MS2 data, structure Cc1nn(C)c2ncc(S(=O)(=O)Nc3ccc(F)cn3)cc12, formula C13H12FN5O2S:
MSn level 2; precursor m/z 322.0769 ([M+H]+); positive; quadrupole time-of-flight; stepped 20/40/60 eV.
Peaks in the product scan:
85.033, 14 | 112.044, 18 | 146.072, 68 | 210.034, 53 C8H8N3O2S+ | 256.100, 57 | 322.077, 100 C13H13FN5O2S+
